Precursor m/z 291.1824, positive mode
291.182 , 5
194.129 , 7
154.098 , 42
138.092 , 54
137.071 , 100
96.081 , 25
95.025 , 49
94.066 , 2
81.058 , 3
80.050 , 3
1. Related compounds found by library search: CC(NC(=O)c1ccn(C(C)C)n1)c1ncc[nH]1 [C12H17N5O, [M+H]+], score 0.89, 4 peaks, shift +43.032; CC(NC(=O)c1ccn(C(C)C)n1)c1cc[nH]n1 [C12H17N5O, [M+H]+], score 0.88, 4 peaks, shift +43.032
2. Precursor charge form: [M+H]+
3. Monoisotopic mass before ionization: 290.1743
4. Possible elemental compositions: C13H27N2O3P (-2.8 ppm), C15H22N4O2 (+2.9 ppm), C12H26N4O2S (-8.7 ppm), C10H20F2N8 (-9.6 ppm); 12 CHNOPSFCl formulas within 10 ppm
5. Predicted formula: C15H22N4O2
6. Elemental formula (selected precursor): C15H23N4O2+
7. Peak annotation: 138.092 C8H12NO+, 137.071 C7H9N2O+, 95.025 C4H3N2O+
8. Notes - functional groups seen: amide, pyrazole
9. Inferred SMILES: Cc1noc(C)c1C(C)(C)NC(=O)c1ccn(C(C)C)n1
10. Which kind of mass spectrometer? Bruker timsTOF Pro 2
11. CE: 20/40/60 eV combined
12. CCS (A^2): 172.5
